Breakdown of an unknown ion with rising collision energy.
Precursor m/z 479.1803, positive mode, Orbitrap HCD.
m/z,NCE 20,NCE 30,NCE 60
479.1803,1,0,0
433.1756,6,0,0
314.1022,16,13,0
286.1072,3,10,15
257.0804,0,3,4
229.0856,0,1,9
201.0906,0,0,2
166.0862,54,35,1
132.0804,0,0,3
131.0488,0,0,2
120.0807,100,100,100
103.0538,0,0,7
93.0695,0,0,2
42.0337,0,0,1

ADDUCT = [M+H]+
FRAGMENTS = 314.1022 C17H16NO5+, 286.1072 C16H16NO4+, 166.0862 C9H12NO2+, 120.0807 C8H10N+
FORMULA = C26H26N2O7
SMILES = O=C(COc1ccc2c3c(c(=O)oc2c1)CCCC3)NCC(=O)NC(Cc1ccccc1)C(=O)O
NAME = EiM07-17378
